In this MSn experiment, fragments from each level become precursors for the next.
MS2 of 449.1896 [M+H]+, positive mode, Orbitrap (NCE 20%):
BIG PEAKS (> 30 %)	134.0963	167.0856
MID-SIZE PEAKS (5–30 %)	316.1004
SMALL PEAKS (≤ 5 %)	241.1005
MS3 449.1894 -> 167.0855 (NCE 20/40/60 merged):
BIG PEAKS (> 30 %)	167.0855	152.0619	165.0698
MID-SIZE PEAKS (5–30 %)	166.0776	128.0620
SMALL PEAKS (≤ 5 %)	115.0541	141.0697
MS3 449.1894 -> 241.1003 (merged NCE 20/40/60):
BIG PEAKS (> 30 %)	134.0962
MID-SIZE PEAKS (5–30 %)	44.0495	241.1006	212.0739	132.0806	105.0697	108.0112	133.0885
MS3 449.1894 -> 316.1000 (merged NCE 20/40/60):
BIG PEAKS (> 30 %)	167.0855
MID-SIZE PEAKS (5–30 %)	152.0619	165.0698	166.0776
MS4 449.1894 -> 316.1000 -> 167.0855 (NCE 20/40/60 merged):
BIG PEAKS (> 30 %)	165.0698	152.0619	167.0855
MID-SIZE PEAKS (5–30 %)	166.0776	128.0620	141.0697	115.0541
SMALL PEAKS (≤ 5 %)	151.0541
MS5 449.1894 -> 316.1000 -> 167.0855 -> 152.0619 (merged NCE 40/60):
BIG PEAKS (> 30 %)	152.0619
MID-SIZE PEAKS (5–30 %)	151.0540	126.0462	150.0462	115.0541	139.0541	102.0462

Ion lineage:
C26H29N2O3S+ -(C13H18N2O3S)-> C13H11+
C26H29N2O3S+ -(C15H12O)-> C11H17N2O2S+
C26H29N2O3S+ -(C9H11N)-> C17H18NO3S+ -(C4H7NO3S)-> C13H11+ -(CH3)-> C12H8+
formula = C26H28N2O3S
smiles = O=C(CC(c1ccccc1)c1ccccc1)NCCS(=O)(=O)N1CCc2ccccc2C1
